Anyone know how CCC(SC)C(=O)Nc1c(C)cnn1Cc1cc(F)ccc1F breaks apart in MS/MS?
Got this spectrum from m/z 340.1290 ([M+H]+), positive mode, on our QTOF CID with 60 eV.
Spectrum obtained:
strong (>30%): 127.036 [C7H5F2+]
medium (5-30%): 98.072 [C4H8N3+] 101.020 107.029 [C7H4F+]
weak (<5%): 77.039 [C6H5+] 96.056 [C4H6N3+] 124.051 [C5H6N3O+]
